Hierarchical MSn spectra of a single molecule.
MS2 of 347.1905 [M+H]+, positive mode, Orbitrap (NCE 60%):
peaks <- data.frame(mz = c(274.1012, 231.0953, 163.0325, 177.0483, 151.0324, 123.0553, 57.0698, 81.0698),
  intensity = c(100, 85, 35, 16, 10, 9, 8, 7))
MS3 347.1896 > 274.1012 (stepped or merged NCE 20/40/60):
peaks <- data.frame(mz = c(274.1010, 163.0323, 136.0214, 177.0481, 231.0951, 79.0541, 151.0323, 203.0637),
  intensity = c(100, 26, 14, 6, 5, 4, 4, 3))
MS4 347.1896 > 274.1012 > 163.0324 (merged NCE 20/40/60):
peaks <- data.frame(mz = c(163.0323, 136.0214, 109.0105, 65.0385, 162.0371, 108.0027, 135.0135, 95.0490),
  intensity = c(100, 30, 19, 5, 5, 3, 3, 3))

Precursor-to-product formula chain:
C18H27N4OS+ -(C4H11N)-> C14H16N3OS+ -(C6H9NO)-> C8H7N2S+
- Which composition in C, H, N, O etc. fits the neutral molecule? C18H26N4OS
- Write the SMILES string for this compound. CC(C)(C)NC(=O)NCC1CCN(c2nc3ccccc3s2)CC1
